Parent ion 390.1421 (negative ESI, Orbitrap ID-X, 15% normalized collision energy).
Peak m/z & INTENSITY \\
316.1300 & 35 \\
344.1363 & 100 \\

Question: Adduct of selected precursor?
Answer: [M+HCOO]-
Question: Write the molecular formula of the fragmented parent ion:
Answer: C17H20N5O6-
Question: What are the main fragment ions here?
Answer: 344.1363 C16H18N5O4-
Question: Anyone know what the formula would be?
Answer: C16H19N5O4
Question: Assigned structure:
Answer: COc1ccc(C(=O)NC2CCC(C(=O)O)CC2)cc1-n1cnnn1
